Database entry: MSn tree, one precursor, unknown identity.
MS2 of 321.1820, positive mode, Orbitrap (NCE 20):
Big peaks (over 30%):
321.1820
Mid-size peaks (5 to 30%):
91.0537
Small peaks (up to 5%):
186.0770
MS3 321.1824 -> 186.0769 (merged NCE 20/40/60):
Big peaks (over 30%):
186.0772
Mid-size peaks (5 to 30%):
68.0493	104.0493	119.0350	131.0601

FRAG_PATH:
C18H21N6+ -(C9H13N)-> C9H8N5+
PRECURSOR_TYPE:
[M+H]+
Composition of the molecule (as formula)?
C18H20N6
SMILES:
c1ccc(CN2CC3CN(c4ncnc5[nH]ncc45)CC3C2)cc1
